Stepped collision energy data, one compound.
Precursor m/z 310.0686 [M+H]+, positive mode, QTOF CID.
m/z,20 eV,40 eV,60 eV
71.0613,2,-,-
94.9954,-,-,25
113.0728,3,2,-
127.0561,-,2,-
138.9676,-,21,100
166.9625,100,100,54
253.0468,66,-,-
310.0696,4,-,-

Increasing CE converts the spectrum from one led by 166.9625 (C7H3OS2+) to one led by 138.9676 (C6H3S2+).
Fragments: 253.0468 C11H13N2OS2+, 166.9625 C7H3OS2+, 138.9676 C6H3S2+
Formula: C13H15N3O2S2
Smiles: CNC(=O)N1CCN(C(=O)c2cc3sccc3s2)CC1
